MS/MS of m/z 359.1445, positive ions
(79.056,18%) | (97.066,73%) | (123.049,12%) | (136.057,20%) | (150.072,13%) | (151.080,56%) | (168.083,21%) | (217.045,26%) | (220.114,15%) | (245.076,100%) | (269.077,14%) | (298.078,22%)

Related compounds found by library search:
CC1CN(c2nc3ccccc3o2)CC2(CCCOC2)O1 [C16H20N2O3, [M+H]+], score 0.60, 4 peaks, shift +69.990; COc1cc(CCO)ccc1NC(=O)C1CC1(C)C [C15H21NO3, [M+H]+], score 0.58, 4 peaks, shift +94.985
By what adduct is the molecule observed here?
[M+H]+
Chemical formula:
C16H23FN2O4S
Exercise: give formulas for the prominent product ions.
298.078 C13H15FN2O3S+, 269.077 C12H14FN2O2S+, 245.076 C10H14FN2O2S+, 220.114 C13H15FNO+, 168.083 C9H11FNO+, 150.072 C9H9FN+, 136.057 C8H7FN+, 97.066 C6H9O+
What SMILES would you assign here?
CNS(=O)(=O)c1ccc(N2CC(C)OC3(CCOCC3)C2)c(F)c1
What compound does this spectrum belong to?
3-fluoro-N-methyl-4-{2-methyl-1,9-dioxa-4-azaspiro[5.5]undecan-4-yl}benzene-1-sulfonamide
Instrument:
Bruker timsTOF Pro 2
Energy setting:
40 eV
CCS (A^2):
186.3
